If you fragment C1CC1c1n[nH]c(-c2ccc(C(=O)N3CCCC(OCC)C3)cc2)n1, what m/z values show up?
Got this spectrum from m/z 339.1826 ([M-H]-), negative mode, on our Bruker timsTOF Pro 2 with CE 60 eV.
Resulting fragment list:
#m/z|Intensität|Zuordnung
115.029|6|
115.042|2|C8H5N-
155.074|2|C11H9N-
183.080|100|
197.096|10|
209.084|3|C12H9N4-
239.094|22|C13H11N4O-
253.109|5|C14H13N4O-
265.109|10|C15H13N4O-
293.139|7|C17H17N4O-
